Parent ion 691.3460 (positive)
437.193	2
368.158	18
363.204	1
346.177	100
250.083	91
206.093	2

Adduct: [2M+H]+
Neutral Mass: 345.1689
Formula: C18H23N3O4
Smiles: CC1CCCC(OC(C)C(=O)Nc2cccc(-c3noc(=O)[nH]3)c2)C1
Instrument: Bruker timsTOF Pro 2
Collision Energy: 20 eV
Ccs: 275.9
